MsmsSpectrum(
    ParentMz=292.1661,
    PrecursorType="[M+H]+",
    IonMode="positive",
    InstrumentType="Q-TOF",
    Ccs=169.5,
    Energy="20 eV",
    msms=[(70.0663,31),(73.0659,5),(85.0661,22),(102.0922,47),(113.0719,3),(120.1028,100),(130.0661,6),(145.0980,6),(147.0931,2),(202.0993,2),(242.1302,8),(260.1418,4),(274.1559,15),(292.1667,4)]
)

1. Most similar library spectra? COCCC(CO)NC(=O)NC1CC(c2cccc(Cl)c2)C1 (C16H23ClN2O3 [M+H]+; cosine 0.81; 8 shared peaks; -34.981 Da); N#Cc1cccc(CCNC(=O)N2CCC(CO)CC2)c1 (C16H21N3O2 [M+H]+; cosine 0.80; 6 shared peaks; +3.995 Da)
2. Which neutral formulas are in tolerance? C8H21N9OS (-0.5 ppm), C15H21N3O3 (+1.8 ppm), C12H22FN3O4 (-2.1 ppm), C13H26NO4P (-3.9 ppm), C8H18FN9O2 (+7.1 ppm); 14 CHNOPSFCl formulas within 10 ppm
3. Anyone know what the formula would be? C15H21N3O3
4. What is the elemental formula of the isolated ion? C15H22N3O3+
5. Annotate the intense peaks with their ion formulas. 274.1559 C15H20N3O2+, 242.1302 C14H16N3O+, 145.0980 C6H13N2O2+, 130.0661 C9H8N+, 120.1028 C5H14NO2+, 102.0922 C5H12NO+, 85.0661 C5H9O+, 70.0663 C4H8N+
6. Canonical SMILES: COCC(C)(O)CNC(=O)NC(C)c1cccc(C#N)c1
